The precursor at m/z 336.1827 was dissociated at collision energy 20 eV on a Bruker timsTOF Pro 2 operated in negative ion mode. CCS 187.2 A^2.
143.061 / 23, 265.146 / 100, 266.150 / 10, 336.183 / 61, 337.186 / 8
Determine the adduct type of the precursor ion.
[M-H]-
Monoisotopic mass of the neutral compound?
337.1903
Formulas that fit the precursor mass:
C19H23N5O (-0.8 ppm), C16H29F2NO2S (+3.8 ppm), C15H31NO5S (-6.9 ppm); 21 CHNOPSFCl formulas within 10 ppm
Elemental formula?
C19H23N5O
Peak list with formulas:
265.146 C16H17N4-; 143.061 C9H7N2-
Structure, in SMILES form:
CCNC(=O)c1cc(NCc2cn(C)nc2CC)nc2ccccc12
